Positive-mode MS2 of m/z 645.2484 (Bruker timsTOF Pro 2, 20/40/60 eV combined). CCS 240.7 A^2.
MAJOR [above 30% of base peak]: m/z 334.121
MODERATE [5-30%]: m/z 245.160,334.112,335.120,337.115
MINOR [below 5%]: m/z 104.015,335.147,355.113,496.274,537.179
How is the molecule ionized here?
[2M+Na]+
Neutral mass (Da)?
311.1304
What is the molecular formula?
C14H21N3O3S
How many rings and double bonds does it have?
6
Inferred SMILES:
Cc1[nH]ccc1C(=O)NC1CCN(S(=O)(=O)C2CC2)CC1
Identify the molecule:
N-[1-(cyclopropanesulfonyl)piperidin-4-yl]-2-methyl-1H-pyrrole-3-carboxamide
